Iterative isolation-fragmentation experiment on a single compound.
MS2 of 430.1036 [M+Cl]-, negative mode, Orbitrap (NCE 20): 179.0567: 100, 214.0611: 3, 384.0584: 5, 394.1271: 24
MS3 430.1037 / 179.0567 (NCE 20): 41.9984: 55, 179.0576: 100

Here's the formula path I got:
C18H17ClN7O4-, minus C11H10ClN3O2 gives C7H7N4O2-
- What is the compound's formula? C18H17N7O4
- Which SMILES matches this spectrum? Cn1ccnc1C1(CNC(=O)c2ccc(-n3cc[nH]c3=O)cc2)NC(=O)NC1=O
